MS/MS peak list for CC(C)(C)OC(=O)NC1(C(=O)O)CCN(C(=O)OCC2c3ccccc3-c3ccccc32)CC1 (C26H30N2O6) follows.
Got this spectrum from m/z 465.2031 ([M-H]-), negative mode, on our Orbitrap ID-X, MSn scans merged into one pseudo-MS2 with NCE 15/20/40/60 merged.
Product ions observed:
40.0191, 0.403 [C2H2N-]
41.9984, 0.411 [CNO-]
52.0191, 0.217 [C3H2N-]
60.0089, 0.093 [CH2NO2-]
68.0505, 0.053 [C4H6N-]
82.0662, 0.054 [C5H8N-]
97.0771, 0.224 [C5H9N2-]
113.0356, 0.057
125.0720, 0.045 [C6H9N2O-]
126.0560, 1.000 [C6H8NO2-]
165.0709, 0.057 [C13H9-]
169.0615, 0.797 [C7H9N2O3-]
